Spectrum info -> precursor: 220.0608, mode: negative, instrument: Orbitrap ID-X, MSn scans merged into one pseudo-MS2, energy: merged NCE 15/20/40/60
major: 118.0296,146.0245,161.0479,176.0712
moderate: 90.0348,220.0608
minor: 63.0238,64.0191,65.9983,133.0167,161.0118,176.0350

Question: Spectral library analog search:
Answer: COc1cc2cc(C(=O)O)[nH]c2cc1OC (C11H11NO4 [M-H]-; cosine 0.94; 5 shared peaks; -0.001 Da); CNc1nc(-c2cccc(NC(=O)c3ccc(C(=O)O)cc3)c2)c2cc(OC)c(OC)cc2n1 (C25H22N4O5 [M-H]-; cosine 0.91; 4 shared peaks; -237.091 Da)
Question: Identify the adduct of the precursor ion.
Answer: [M-H]-
Question: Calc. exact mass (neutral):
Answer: 221.0688
Question: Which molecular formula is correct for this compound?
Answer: C11H11NO4
Question: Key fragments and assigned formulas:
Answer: 176.0712 C10H10NO2-; 161.0479 C9H7NO2-; 146.0245 C8H4NO2-
Question: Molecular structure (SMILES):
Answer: COc1cc(OC)c2[nH]c(C(=O)O)cc2c1
Question: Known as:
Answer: 5,7-dimethoxy-1H-indole-2-carboxylic Acid
